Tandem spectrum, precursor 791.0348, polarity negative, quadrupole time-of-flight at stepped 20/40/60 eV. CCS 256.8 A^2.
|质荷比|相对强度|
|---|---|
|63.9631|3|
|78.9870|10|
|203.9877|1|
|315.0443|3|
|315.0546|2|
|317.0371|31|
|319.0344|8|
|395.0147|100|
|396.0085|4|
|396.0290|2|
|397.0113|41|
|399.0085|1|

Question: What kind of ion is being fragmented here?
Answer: [2M-H]-
Question: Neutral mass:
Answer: 396.0217
Question: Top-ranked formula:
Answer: C13H17ClN2O6S2
Question: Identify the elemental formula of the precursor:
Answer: C26H33Cl2N4O12S4-
Question: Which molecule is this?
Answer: 2-(N-{[4-(5-chlorothiophene-2-carbonyl)morpholin-2-yl]methyl}methanesulfonamido)acetic acid
Question: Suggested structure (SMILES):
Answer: CS(=O)(=O)N(CC(=O)O)CC1CN(C(=O)c2ccc(Cl)s2)CCO1
